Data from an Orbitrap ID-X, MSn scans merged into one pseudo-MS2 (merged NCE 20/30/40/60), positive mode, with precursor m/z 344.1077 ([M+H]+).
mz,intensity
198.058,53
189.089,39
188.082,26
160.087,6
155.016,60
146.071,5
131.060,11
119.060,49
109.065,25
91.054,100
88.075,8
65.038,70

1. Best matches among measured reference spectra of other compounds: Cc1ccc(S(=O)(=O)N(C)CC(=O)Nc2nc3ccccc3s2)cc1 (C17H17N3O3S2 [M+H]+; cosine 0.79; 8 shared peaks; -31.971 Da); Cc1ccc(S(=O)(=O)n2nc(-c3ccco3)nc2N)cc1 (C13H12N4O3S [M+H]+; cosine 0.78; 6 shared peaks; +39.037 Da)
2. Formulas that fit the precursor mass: C12H12F3N7O2 (-0.1 ppm), C15H22NO4PS (-0.9 ppm), C15H11F2N7O (+3.2 ppm), C17H17N3O3S (+4.0 ppm), C9H18F5N3O3S (+4.4 ppm); 36 CHNOPSFCl formulas within 5 ppm
3. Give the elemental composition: C17H17N3O3S
4. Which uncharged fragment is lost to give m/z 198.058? C8H6N2O
5. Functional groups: sulfonamide, benzene ring
6. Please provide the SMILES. o1nc(-c2ccccc2)nc1CN(C)S(=O)(=O)c1ccc(C)cc1
7. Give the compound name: N,4-dimethyl-N-[(3-phenyl-1,2,4-oxadiazol-5-yl)methyl]benzenesulfonamide
